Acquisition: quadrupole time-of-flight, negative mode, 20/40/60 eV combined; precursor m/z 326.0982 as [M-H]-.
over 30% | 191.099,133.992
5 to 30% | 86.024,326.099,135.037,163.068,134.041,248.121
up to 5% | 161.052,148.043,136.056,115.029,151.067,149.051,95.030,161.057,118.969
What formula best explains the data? C14H18FN3O3S. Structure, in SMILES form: CNS(=O)(=O)CC(=O)N1CCN(C2CC2)c2ccc(F)cc21.
